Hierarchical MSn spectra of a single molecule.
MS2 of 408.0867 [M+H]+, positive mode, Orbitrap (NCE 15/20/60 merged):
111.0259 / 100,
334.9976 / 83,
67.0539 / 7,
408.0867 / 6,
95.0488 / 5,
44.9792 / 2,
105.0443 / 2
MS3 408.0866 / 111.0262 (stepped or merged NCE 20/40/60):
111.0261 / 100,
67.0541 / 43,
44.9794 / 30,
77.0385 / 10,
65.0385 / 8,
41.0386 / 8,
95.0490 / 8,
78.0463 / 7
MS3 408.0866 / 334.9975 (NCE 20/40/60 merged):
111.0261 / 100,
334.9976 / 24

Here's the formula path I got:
C18H22N3O2S3+, minus C12H15N3O2S2 gives C6H7S+
C18H22N3O2S3+, minus C4H11N gives C14H11N2O2S3+
{"formula": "C18H21N3O2S3", "smiles": "CCN(CC)C(=O)CSc1nc2ccsc2c(=O)n1CCc1cccs1"}
